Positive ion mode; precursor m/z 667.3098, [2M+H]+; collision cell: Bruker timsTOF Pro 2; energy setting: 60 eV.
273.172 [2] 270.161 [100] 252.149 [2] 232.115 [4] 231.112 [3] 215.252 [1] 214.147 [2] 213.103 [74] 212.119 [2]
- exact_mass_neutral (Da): 333.1511
- What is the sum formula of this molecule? C17H23N3O2S
- Which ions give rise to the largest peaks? 270.161 C16H20N3O+, 213.103 C13H13N2O+
- Number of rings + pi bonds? 8
- 2D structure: Cc1cc(C)cc(-n2nc(C(=O)NCC(C)S(C)=O)cc2C)c1
